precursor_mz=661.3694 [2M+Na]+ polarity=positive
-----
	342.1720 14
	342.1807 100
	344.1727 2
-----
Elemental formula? C17H25N3O3. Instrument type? Bruker timsTOF Pro 2. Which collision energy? 20 eV. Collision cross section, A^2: 274.9.
